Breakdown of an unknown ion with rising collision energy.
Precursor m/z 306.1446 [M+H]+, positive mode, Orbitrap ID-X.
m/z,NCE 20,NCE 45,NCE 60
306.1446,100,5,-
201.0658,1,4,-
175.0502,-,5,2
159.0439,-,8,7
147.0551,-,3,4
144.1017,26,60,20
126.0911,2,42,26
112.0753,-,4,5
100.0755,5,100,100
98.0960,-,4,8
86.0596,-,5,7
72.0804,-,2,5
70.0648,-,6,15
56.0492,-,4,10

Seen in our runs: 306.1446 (C15H20N3O4+) tops the low-energy scan, 100.0755 (C5H10NO+) tops the high-energy scan.
Major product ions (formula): 144.1017 C7H14NO2+, 126.0911 C7H12NO+, 100.0755 C5H10NO+, 70.0648 C4H8N+, 56.0492 C3H6N+
Candidate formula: C15H19N3O4
Candidate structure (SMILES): OC(COc1ccc(-c2nnco2)cc1)CN1CCOCC1
Compound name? 1-(4-(1,3,4-oxadiazol-2-yl)phenoxy)-3-morpholinopropan-2-ol
